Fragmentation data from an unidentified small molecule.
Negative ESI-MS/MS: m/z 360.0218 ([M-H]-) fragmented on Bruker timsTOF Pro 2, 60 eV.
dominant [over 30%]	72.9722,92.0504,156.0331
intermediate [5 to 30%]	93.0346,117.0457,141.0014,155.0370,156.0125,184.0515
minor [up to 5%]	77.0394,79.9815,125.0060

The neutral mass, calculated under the [M-H]- assumption, is 360.0218 + 1.0073 = 361.0291 Da.
Of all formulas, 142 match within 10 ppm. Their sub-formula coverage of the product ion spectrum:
C14H6ClF2N7O +0.1 ppm, 100%
C13H6F2N7O2P +0.6 ppm, 100%
C16H12ClN3O3S +0.8 ppm, 100%
Product-ion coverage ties C16H12ClN3O3S with C14H6ClF2N7O; formula assigned as C16H12ClN3O3S (+0.8 ppm, RDBE 12).
Major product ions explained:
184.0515 C10H6N3O-, loss of C6H5ClO2S
156.0125 C6H6NO2S-, loss of C10H5ClN2O
141.0014 C6H5O2S-, loss of C10H6ClN3O
125.0060 C6H5OS-, loss of C10H6ClN3O2
79.9815 H2NO2S-, loss of C16H9ClN2O
Explained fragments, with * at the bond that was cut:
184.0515 *Nc1cnn(-c2ccccc2)c(=O)c1*
156.0125 *NS(=O)(=O)c1ccccc1
141.0014 *S(=O)(=O)c1ccccc1
79.9815 *NS(*)(=O)=O
The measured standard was N-(5-chloro-6-oxo-1-phenyl-1,6-dihydropyridazin-4-yl)benzenesulfonamide (C16H12ClN3O3S), SMILES O=c1c(Cl)c(NS(=O)(=O)c2ccccc2)cnn1-c1ccccc1.
